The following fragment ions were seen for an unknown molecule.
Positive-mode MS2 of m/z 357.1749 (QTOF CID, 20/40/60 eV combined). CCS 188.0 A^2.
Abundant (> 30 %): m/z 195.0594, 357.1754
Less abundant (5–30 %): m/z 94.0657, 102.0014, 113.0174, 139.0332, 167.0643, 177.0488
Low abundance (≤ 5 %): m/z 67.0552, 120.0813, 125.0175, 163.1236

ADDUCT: [M+H]+
FORMULA: C19H24N4OS
SMILES: O=C(C1CCN(c2nccs2)CC1)N1CCN(c2ccccc2)CC1
